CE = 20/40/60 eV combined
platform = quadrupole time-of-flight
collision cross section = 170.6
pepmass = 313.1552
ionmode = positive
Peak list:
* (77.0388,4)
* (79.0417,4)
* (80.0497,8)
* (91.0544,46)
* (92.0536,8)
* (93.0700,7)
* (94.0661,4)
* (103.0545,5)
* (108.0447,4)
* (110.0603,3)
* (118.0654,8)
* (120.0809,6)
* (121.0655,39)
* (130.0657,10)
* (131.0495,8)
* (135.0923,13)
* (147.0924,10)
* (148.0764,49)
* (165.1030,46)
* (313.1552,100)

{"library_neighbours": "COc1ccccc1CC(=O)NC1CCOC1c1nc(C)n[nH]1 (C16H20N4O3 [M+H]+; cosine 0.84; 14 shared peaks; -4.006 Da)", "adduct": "[M+H]+", "formula": "C18H20N2O3", "fragments": "165.1030 C9H13N2O+; 148.0764 C9H10NO+; 91.0544 C7H7+", "smiles": "COc1ccccc1CC(=O)NC1CCOC1c1cccnc1"}
